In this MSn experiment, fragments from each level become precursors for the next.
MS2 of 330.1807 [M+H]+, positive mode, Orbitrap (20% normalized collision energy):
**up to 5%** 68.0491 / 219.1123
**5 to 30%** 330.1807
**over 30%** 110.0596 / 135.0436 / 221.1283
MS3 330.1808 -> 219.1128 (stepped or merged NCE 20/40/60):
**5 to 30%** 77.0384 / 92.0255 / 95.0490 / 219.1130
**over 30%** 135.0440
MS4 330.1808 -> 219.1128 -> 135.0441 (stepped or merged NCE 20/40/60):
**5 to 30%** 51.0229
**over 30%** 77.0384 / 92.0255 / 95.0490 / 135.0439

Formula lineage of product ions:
C18H24N3O3+ -(C6H9NO)-> C12H15N2O2+ -(C4H8N2)-> C8H7O2+
formula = C18H23N3O3
smiles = COc1ccccc1C(=O)N1CCN(Cc2c(C)noc2C)CC1
